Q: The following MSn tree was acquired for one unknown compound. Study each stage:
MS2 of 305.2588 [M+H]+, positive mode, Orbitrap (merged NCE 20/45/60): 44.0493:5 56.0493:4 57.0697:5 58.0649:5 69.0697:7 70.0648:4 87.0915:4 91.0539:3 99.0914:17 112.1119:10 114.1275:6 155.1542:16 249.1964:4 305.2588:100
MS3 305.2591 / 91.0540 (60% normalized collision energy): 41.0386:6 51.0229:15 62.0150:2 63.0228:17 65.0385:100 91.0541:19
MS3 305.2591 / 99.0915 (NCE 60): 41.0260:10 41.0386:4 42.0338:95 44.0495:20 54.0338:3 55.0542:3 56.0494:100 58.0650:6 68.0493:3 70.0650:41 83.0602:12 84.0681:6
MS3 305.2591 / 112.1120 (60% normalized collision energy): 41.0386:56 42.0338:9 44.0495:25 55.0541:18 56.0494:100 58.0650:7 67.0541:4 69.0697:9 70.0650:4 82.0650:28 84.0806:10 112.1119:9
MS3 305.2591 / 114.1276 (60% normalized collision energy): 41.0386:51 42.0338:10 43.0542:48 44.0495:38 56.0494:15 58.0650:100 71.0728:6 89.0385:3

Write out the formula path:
C19H33N2O+, minus C12H26N2O gives C7H7+
C19H33N2O+, minus C14H22O gives C5H11N2+
C19H33N2O+, minus C12H19NO gives C7H14N+
C19H33N2O+, minus C12H17NO gives C7H16N+
{"formula": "C19H32N2O", "smiles": "CC(C)(C)c1ccccc1OCCCCCN1CCNCC1", "name": "2-tert-butylphenyl 5-(1-piperazinyl)pentyl ether"}
